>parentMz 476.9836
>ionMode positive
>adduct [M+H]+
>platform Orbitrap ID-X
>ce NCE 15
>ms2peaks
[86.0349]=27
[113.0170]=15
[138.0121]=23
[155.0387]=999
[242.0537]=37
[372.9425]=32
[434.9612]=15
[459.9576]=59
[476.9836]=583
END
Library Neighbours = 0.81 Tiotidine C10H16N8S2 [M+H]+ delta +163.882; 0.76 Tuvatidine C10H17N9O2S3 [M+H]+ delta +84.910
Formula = C14H17BrN6O2S3
Fragments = 459.9576 C14H15BrN5O2S3+, 155.0387 C5H7N4S+
Neutral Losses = H3N (ammonia) to 459.9576
Class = Benzene and substituted derivatives / Benzenesulfonamides
Smiles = NC(N)=Nc1nc(CSCCN=CNS(=O)(=O)c2ccc(Br)cc2)cs1
Name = Ebrotidine
